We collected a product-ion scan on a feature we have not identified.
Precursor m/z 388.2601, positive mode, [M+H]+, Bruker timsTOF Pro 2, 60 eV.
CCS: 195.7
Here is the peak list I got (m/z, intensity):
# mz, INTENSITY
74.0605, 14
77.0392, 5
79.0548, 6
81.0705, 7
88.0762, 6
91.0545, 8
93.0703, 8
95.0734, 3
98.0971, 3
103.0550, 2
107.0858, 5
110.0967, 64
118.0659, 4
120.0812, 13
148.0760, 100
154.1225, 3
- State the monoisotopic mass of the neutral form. 387.2522
- Parent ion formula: C22H34N3O3+
- Product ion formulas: 148.0760 C9H10NO+, 110.0967 C7H12N+, 74.0605 C3H8NO+
- Propose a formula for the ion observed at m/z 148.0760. C9H10NO+
- Precursor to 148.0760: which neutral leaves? C13H24N2O2
- Anyone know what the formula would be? C22H33N3O3
- Unsaturation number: 8
- Detected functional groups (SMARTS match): amide; piperidine
- Inferred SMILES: CC(C)C(=O)NC1CCOC2(CCN(C(=O)c3cc4c([nH]3)CCCC4)CC2)C1
- What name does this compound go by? 2-methyl-N-[9-(4,5,6,7-tetrahydro-1H-indole-2-carbonyl)-1-oxa-9-azaspiro[5.5]undecan-4-yl]propanamide
